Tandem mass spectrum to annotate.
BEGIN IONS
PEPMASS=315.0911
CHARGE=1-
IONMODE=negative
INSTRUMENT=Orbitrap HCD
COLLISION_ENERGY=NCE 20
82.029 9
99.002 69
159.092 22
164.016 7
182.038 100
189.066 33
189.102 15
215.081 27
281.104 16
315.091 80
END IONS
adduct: [M-H]-
neutral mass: 316.0994
fragments: 189.066 C10H9N2O2-; 182.038 C7H8N3OS-; 99.002 C3H3N2S-
formula: C15H16N4O2S
smiles: Cc1ccccc1NC(=O)N1CCN(c2nccs2)C(=O)C1
